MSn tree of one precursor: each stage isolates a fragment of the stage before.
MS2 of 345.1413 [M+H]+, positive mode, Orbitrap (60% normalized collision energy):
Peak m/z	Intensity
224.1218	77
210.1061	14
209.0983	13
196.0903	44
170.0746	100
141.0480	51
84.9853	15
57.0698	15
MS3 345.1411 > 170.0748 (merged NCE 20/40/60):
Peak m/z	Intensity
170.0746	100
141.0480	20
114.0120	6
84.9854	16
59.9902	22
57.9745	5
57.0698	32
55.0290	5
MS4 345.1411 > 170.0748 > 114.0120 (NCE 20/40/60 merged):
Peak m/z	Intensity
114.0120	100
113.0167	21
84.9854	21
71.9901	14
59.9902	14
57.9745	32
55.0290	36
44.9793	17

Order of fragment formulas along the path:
C14H25N4O2S2+ -(C7H13NO2S)-> C7H12N3S+ -(C4H8)-> C3H4N3S+
formula	C14H24N4O2S2
smiles	CC(C)(C)c1nnc(N2CCCC(NS(=O)(=O)C3CC3)C2)s1
